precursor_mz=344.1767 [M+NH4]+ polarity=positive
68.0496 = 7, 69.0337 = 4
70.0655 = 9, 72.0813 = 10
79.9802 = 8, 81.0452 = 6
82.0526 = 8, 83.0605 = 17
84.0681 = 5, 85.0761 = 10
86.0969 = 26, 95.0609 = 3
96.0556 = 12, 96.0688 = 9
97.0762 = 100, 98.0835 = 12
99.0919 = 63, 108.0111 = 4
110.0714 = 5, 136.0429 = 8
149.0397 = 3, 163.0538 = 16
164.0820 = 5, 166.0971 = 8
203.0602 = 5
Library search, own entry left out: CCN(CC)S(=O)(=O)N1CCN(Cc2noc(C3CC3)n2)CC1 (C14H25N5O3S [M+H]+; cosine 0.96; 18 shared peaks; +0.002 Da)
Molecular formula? C16H20F2N2O3
Give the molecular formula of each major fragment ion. 99.0919 C5H11N2+, 97.0762 C5H9N2+, 86.0969 C5H12N+
Suggested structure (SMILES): CN(C)CCN(CC(=O)O)C(=O)C1CC1c1cc(F)ccc1F
MS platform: Bruker timsTOF Pro 2
Collision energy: 60 eV
CCS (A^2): 181.0
